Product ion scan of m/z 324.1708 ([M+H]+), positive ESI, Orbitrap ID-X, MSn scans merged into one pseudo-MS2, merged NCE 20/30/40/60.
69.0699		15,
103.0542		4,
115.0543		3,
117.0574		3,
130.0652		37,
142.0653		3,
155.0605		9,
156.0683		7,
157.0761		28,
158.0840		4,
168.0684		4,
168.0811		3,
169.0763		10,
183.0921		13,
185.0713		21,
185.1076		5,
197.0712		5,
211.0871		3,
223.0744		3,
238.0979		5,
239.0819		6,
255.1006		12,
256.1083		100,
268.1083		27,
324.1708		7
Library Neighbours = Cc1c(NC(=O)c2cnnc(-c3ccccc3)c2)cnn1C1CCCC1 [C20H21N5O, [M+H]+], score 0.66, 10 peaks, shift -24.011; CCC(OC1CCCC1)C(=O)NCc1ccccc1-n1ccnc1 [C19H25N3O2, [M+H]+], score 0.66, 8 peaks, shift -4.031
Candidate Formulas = C10H23FN7O2P (+0.1 ppm), C19H21N3O2 (+0.5 ppm), C14H24F3N3S (-2.4 ppm), C14H22ClN7 (+3.1 ppm), C14H21F4N3O (+4.5 ppm); 14 CHNOPSFCl formulas within 5 ppm
Formula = C19H21N3O2
Class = Amino acids, peptides, and analogues
Smiles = C=CC(C)(C)c1[nH]c2ccccc2c1C=C1NC(=O)C(C)NC1=O
Name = neoechinulin A
